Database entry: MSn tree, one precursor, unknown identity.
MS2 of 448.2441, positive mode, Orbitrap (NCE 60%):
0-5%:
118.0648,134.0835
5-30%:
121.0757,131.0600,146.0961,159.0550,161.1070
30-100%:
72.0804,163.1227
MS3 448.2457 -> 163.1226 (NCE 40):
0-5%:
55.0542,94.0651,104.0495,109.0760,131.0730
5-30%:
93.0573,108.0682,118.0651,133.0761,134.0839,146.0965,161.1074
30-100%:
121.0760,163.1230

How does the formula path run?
C24H30N7O2+ -(C14H15N5O2)-> C10H15N2+
Q: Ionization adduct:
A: [M+H]+
Q: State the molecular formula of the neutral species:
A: C24H29N7O2
Q: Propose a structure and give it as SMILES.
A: CCCC(NC(=O)Cc1ccc(-n2cnnn2)cc1)C(=O)Nc1cccc(N2CCCC2)c1
